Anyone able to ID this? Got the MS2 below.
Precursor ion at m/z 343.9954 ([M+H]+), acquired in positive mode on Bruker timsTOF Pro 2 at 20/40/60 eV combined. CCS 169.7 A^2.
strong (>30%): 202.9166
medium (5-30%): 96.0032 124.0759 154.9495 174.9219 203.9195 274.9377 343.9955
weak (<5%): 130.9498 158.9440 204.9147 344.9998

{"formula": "C13H14BrNO3S", "smiles": "C#CCN(C)C(=O)CCS(=O)(=O)c1cccc(Br)c1"}
